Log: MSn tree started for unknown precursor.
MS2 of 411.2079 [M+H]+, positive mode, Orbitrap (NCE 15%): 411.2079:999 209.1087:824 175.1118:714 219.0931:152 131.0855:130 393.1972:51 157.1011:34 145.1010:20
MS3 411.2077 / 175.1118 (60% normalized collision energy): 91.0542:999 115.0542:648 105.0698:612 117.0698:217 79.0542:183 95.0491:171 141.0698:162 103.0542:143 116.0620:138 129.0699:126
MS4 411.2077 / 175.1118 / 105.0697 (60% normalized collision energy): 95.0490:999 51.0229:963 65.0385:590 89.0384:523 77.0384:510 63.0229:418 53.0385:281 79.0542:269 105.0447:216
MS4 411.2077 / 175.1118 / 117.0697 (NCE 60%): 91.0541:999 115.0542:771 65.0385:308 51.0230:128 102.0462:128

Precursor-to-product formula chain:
C24H28FN2O3+, minus C12H13FN2O2 gives C12H15O+, minus C4H6O gives C8H9+
C24H28FN2O3+, minus C12H13FN2O2 gives C12H15O+, minus C3H6O gives C9H9+
formula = C24H27FN2O3
smiles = Cc1ccccc1C1(C(=O)NC2CCCN(c3ccccc3F)C2=O)CCOCC1
